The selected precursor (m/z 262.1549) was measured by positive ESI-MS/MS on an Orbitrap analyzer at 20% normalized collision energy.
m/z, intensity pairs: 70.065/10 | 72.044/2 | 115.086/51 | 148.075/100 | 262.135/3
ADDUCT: [M+H]+
CANDIDATE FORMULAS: C14H19N3O2 (-0.4 ppm), C9H20ClN7 (+2.9 ppm), C7H19N9S (-3.0 ppm), C9H19F4N3O (+4.6 ppm), C11H20FN3O3 (-4.8 ppm)
FORMULA: C14H19N3O2
GROUPS: amide, secondary amine, pyridine, pyrrolidine
SMILES: O=C(NC1CCCc2[nH]c(=O)ccc21)C1CCCN1
